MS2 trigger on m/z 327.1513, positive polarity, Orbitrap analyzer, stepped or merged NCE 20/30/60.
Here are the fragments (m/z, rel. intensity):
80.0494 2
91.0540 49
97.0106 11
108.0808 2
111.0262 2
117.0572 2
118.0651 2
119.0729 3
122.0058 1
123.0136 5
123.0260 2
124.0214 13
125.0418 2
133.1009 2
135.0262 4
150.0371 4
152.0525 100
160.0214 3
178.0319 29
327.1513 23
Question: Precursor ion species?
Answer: [M+H]+
Question: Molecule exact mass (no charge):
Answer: 326.1453
Question: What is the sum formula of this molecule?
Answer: C19H22N2OS
Question: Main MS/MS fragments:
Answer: 178.0319 C9H8NOS+, 152.0525 C8H10NS+, 150.0371 C8H8NS+, 135.0262 C8H7S+, 124.0214 C6H6NS+, 123.0136 C6H5NS+, 91.0540 C7H7+
Question: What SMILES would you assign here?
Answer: CCn1c(C(=O)NC(C)CCc2ccccc2)cc2sccc21
Question: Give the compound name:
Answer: 4-ETHYL-N-(4-PHENYLBUTAN-2-YL)-4H-THIENO[3,2-B]PYRROLE-5-CARBOXAMIDE
